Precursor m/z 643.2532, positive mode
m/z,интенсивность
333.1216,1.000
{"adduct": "[2M+Na]+", "neutral_mass": "310.1317", "formula": "C18H18N2O3", "fragments": "333.1216 C18H18N2NaO3+", "instrument": "Bruker timsTOF Pro 2", "collision_energy": "40 eV", "ccs": "239.9"}
